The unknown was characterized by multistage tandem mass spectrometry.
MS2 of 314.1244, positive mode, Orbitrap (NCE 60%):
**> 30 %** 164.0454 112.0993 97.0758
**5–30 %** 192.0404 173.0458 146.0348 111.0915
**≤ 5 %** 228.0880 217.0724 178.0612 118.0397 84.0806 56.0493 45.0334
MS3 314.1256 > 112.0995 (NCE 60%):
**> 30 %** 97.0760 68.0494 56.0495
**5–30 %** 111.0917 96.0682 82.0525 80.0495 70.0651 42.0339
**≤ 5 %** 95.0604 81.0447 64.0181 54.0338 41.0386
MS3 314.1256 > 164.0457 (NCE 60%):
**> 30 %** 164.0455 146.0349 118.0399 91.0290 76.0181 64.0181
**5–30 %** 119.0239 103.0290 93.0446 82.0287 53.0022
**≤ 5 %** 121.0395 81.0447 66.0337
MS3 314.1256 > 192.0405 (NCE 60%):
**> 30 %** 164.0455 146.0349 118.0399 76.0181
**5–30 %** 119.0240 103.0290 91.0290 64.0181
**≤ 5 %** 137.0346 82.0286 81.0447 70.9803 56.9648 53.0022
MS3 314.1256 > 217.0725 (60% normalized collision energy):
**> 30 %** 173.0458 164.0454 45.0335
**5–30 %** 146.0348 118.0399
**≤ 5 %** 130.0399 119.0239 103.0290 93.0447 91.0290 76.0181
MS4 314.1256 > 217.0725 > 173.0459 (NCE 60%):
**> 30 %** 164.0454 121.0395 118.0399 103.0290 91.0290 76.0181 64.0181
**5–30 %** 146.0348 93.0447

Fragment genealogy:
C15H16N5O3+ -(C9H4N3O3)-> C6H12N2+
C15H16N5O3+ -(C5H7NO)-> C10H9N4O2+ -(C2H4O)-> C8H5N4O+
1. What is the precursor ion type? [M+H]+
2. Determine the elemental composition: C15H15N5O3
3. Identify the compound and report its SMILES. O=C(c1cc2c(=O)nc[nH]c2cn1)N1CCN(C2CC2)C(=O)C1
